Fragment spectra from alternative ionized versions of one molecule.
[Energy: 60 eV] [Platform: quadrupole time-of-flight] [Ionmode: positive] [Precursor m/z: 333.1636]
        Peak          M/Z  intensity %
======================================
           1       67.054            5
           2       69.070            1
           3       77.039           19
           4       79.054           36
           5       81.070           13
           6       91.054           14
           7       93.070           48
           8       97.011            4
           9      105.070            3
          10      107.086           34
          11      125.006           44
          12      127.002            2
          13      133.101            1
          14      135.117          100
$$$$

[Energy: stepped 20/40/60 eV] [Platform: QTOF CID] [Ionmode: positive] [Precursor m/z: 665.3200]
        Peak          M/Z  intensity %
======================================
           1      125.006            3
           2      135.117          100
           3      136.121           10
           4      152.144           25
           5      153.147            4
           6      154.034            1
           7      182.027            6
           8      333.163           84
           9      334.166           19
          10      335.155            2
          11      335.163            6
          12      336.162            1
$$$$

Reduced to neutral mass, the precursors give 332.1563 from 333.1636 as [M+H]+; 332.1564 from 665.3200 as [2M+H]+.
Question: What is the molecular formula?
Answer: C18H24N2O2S
Question: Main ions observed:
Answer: from the [M+H]+ precursor, 135.117 C10H15+; 125.006 C6H5OS+; 107.086 C8H11+; 93.070 C7H9+; 79.054 C6H7+
Question: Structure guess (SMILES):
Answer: Cc1ccc(C(=O)NCC(=O)NC23CC4CC(CC(C4)C2)C3)s1
